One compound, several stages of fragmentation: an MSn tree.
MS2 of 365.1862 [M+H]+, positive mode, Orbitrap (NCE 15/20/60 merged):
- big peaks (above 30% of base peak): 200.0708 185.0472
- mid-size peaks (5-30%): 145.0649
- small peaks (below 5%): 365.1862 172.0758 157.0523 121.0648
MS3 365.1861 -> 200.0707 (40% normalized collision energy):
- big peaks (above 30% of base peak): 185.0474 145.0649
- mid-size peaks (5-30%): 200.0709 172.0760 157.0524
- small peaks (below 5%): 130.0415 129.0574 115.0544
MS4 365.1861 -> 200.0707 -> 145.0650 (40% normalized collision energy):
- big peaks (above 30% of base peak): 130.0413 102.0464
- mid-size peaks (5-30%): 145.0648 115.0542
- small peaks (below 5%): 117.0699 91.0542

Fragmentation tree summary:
C22H25N2O3+ -(C10H15NO)-> C12H10NO2+ -(C2HNO)-> C10H9O+
1. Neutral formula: C22H24N2O3
2. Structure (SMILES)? CCOc1ccccc1CCNC(=O)C=Cc1c[nH]c2c(OC)cccc12
